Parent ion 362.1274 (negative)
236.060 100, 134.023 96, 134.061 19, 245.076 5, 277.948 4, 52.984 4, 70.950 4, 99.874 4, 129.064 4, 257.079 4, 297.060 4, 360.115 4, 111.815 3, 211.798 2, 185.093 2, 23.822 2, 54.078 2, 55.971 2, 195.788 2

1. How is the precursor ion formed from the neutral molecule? [M-H]-
2. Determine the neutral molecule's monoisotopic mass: 363.1331
3. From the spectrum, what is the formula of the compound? C19H17N5O3
4. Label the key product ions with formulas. 134.061 C8H8NO-
5. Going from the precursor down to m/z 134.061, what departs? C11H8N4O2
6. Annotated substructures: amide; aniline nitrogen; benzene ring; pyrimidine
7. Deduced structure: NC(=O)COc1cccc(NC(=O)c2ccc(Nc3ncccn3)cc2)c1
8. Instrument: Bruker timsTOF Pro 2
9. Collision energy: 40 eV
10. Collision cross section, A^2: 205.3
